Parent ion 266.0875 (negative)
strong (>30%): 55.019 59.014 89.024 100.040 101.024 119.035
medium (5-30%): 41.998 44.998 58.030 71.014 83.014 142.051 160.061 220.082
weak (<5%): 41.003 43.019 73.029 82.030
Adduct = [M+HCOO]-
Neutral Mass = 221.0899
Candidate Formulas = C7H10F3N5 (+2.1 ppm), C8H15NO6 (-2.9 ppm), C9H16FNO2S (+3.3 ppm)
Formula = C8H15NO6
Precursor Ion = C9H16NO8-
Fragments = 119.035 C4H7O4-, 59.014 C2H3O2-, 55.019 C3H3O-
Diagnostic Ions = 59.014 = acetate or sugar cross-ring ion
Groups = amide; alcohol
Smiles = O1C(O)C(NC(C)=O)C(O)C(O)C1CO
Instrument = Orbitrap ID-X, MSn scans merged into one pseudo-MS2
Collision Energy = stepped or merged NCE 15/20/40/60
